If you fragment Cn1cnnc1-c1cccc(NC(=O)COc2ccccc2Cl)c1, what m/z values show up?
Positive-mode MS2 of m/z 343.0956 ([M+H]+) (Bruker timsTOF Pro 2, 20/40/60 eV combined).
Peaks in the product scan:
215.094 [100%] = C11H11N4O+;
343.096 [95%] = C17H16ClN4O2+;
174.091 [16%];
187.098 [13%] = C10H11N4+;
147.080 [7%];
146.072 [6%] = C8H8N3+;
158.072 [3%]
Ion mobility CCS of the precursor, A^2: 184.2
